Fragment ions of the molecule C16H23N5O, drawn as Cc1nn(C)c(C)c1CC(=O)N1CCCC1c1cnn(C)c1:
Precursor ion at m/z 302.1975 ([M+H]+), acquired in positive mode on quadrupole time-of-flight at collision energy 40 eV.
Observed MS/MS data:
strong (>30%): 123.0919
medium (5-30%): 135.0920 151.0867
weak (<5%): 70.0653 82.0652 94.0649 95.0619 133.0760 302.1973
CCS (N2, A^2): 175.5
